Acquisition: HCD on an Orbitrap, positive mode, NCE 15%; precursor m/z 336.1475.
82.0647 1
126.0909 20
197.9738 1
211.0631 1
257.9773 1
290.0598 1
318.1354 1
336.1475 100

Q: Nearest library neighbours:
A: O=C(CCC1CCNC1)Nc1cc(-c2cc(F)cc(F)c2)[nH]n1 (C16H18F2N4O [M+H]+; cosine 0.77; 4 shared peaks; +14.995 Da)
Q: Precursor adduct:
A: [M+H]+
Q: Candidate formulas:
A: C14H25NO6S (-0.1 ppm), C9H24Cl2FN7O (-0.4 ppm), C17H22ClN3O2 (+0.5 ppm), C13H23FN3O4P (-2.4 ppm); 24 CHNOPSFCl formulas within 5 ppm
Q: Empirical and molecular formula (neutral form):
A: C17H22ClN3O2
Q: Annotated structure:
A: O=C(CCC1CCNC1)NC1CCN(c2cccc(Cl)c2)C1=O
